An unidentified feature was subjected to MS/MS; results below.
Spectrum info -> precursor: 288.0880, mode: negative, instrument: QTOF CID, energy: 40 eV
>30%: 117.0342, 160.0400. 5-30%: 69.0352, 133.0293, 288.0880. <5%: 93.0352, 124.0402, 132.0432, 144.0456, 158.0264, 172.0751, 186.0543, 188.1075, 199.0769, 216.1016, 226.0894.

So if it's [M-H]-, the molecule itself is 288.0880 + 1.0073 = 289.0953 Da.
Mass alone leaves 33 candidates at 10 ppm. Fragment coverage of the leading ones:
C15H15NO5 +0.9 ppm, 100%
C9H16N5O4P +4.4 ppm, 98%
C8H12FN7O4 +6.2 ppm, 99%
C6H14F3N7OS +7.0 ppm, 99%
C14H16N3O2P -9.5 ppm, 99%
Peak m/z 226.0894 is consistent with C14H12NO2-, a subformula of C15H15NO5 but not of C8H12FN7O4.
C15H15NO5 accounts for the largest share of fragment intensity and is selected (+0.9 ppm, RDBE 9).
Fragment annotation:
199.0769 C13H11O2-, loss of C2H3NO3
160.0400 C9H6NO2-, loss of C6H8O3
117.0342 C8H5O-, loss of C7H9NO4
93.0352 C6H5O-, loss of C9H9NO4
69.0352 C4H5O-, loss of C11H9NO4
Fragment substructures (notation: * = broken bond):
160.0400 *N(*)C(=O)c1coc2ccccc12
117.0342 *c1coc2ccccc12
Spectrum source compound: O=C(c1coc2ccccc12)N1CCC(O)(C(=O)O)CC1, C15H15NO5.
